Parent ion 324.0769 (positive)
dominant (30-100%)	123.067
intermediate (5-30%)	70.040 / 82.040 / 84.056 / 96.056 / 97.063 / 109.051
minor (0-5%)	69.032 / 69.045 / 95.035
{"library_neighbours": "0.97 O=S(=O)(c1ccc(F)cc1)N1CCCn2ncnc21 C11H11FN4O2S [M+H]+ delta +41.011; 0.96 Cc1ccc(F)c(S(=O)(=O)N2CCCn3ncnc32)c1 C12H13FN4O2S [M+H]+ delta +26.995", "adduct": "[M+H]+", "formula": "C12H13N5O4S", "smiles": "Cc1cccc([N+](=O)[O-])c1S(=O)(=O)N1CCCn2ncnc21", "name": "4-(2-methyl-6-nitrobenzenesulfonyl)-4H,5H,6H,7H-[1,2,4]triazolo[1,5-a]pyrimidine", "instrument": "Bruker timsTOF Pro 2", "collision_energy": "60 eV", "ccs": "160.0"}
